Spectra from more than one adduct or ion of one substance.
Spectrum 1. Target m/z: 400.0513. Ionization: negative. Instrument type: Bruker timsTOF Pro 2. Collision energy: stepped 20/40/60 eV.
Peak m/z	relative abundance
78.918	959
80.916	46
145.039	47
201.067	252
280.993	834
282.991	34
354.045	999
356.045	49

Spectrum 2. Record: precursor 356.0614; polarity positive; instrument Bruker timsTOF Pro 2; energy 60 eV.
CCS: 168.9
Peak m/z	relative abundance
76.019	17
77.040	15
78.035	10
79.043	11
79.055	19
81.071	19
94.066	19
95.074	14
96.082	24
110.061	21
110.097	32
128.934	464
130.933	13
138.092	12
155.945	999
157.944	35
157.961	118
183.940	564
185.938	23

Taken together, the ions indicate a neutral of 355.0531 from 400.0513 as [M+HCOO]-, 355.0541 from 356.0614 as [M+H]+.
Elemental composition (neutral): C14H18BrN3O3. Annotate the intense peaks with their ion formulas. from the [M+H]+ precursor, 183.940 C6H3BrNO+, 157.961 C5H5BrN+, 155.945 C5H3BrN+, 110.097 C7H12N+. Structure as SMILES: CNC(=O)CC1(O)CCCN(C(=O)c2ccncc2Br)C1.
